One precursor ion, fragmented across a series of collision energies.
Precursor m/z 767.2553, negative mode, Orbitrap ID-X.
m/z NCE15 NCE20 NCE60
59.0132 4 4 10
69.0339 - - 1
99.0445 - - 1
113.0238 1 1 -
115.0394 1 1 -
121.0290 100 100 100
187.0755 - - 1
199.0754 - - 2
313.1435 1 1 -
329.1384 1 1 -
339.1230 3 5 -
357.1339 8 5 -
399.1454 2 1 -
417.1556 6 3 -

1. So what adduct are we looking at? [M+HCOO]-
2. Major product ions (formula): 121.0290 C7H5O2-
3. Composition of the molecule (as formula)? C38H42O14
4. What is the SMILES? C=C1C(OC(=O)c2ccccc2)C(O)C(=O)C(C)(C)C2OC2C(C)C(=O)C2(OC(C)=O)C(C1OC(=O)c1ccccc1)C(OC(C)=O)C(C)(O)C2O
5. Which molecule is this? Kansuinine B
6. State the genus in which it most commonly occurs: Euphorbia
